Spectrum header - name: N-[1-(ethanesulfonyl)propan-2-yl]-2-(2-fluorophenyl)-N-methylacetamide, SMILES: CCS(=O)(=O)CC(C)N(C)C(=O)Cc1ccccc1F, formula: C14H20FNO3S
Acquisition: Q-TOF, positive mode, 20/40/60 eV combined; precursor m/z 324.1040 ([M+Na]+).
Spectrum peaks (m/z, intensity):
Minor (<5%)	133.0255, 209.1095, 209.1123
Moderate (5-30%)	72.0811
Major (>30%)	109.0454, 208.1138, 324.1058
Ion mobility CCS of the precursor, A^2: 235.9
